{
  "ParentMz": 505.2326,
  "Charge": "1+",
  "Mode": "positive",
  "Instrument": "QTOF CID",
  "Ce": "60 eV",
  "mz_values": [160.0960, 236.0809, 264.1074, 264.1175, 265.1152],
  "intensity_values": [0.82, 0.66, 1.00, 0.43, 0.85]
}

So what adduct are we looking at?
[2M+Na]+
Suggest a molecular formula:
C14H15N3O
SMILES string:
O=C(Nc1ccn(-c2ccccc2)n1)C1CCC1
